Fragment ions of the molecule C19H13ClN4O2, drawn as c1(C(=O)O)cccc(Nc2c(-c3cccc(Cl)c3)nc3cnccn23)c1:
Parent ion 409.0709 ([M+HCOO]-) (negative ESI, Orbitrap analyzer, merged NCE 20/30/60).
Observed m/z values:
108.0212 : 7%; 243.0432 : 45%; 319.0747 : 31%
363.0648 : 100%
